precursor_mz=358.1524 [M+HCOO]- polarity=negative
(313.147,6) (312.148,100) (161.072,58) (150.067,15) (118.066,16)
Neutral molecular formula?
C16H19N5O2
What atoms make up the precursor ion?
C17H20N5O4-
Main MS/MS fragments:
312.148 C16H18N5O2-; 161.072 C9H9N2O-; 150.067 C7H8N3O-; 118.066 C8H8N-
What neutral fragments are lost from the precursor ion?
CH2O2 (formic acid from the adduct) to 312.148
Which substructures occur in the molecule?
urea, benzene ring, pyridine
What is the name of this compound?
1-{1-[4-(carbamoylamino)phenyl]ethyl}-3-[(pyridin-2-yl)methyl]urea
Top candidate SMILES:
CC(NC(=O)NCc1ccccn1)c1ccc(NC(N)=O)cc1
Instrument:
Bruker timsTOF Pro 2
Collision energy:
stepped 20/40/60 eV
CCS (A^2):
180.5
